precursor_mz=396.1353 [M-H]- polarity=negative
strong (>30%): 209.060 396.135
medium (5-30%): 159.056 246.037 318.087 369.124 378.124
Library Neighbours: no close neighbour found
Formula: C24H19N3O3
Neutral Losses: H2O (water) to 378.124, C6H6 (benzene) to 318.087
Groups: amide, ketone, benzene ring
Smiles: Cn1nc(CNC(=O)c2ccccc2C(=O)c2ccccc2)c2ccccc2c1=O
Instrument: Orbitrap ID-X
Collision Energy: NCE 20
